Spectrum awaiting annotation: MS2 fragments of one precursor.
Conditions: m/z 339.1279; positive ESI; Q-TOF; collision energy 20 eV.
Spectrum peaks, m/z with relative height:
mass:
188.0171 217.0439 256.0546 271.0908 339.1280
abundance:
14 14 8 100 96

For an [M+H]+ ion, the uncharged species has mass 339.1279 - 1.0073 = 338.1206 Da.
formula_candidates=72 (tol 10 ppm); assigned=C18H18N4OS; error=+1.5 ppm; rdbe=12
Key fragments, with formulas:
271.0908 C15H15N2OS+, loss of C3H4N2
217.0439 C11H9N2OS+, loss of C7H10N2
188.0171 C10H6NOS+, loss of C8H13N3
Give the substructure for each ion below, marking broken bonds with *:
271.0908 *C1CCN(C(=O)c2nc(-c3ccccc3)cs2)CC1
188.0171 *C(=O)c1nc(-c2ccccc2)cs1
Annotation: n1c(-c2ccccc2)csc1C(=O)N1CCC(n2cccn2)CC1, C18H18N4OS
